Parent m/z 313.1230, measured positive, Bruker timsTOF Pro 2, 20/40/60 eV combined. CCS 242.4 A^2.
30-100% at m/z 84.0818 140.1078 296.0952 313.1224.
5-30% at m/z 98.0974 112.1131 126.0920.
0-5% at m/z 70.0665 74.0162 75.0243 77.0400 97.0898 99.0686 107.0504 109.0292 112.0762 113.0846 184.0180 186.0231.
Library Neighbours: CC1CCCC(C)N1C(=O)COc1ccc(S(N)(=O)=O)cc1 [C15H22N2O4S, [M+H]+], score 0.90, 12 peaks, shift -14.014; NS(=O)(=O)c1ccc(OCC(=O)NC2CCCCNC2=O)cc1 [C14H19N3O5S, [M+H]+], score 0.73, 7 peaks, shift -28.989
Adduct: [M+H]+
Candidate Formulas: C22H16O2 (+2.2 ppm), C10H20N2O9 (-3.7 ppm), C14H20N2O4S (+4.3 ppm); 50 CHNOPSFCl formulas within 10 ppm
Formula: C14H20N2O4S
Fragments: 296.0952 C14H18NO4S+, 140.1078 C8H14NO+, 126.0920 C7H12NO+, 112.1131 C7H14N+, 98.0974 C6H12N+, 84.0818 C5H10N+
Neutral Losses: H3N (ammonia) to 296.0952
Smiles: CC1CCCCN1C(=O)COc1ccc(S(N)(=O)=O)cc1
